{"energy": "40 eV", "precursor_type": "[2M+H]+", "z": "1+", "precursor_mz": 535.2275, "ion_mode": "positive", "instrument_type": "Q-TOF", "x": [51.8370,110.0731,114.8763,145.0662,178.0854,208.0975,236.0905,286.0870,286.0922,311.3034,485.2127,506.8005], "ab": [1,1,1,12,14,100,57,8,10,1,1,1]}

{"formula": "C13H17NO5", "fragments": "236.0905 C12H14NO4+; 208.0975 C11H14NO3+; 178.0854 C10H12NO2+", "smiles": "COCc1cc(NC(=O)C(C)OC)cc(C(=O)O)c1"}
